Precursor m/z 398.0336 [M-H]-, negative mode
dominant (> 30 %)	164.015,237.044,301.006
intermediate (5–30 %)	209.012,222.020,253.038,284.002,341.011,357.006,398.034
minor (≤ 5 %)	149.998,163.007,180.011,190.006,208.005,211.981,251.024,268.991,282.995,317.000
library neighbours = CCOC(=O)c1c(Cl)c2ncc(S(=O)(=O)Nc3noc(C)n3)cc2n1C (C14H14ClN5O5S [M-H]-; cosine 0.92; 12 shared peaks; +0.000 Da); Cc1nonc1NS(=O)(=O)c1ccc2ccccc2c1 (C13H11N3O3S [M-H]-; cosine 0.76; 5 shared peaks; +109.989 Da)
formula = C14H14ClN5O5S
smiles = CCOC(=O)c1c(Cl)c2ncc(S(=O)(=O)Nc3nonc3C)cc2n1C
instrument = Bruker timsTOF Pro 2
collision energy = stepped 20/40/60 eV
ccs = 190.9
